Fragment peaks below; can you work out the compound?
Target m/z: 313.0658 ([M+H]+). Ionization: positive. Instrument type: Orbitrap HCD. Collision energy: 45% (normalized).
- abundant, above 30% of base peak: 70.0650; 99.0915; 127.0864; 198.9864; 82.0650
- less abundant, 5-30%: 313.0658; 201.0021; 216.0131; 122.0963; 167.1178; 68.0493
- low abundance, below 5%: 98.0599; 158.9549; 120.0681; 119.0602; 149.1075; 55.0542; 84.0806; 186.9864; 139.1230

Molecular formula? C12H17BrN4O. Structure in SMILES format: O=C1NCCCC1N1CC(Cn2cc(Br)cn2)C1.
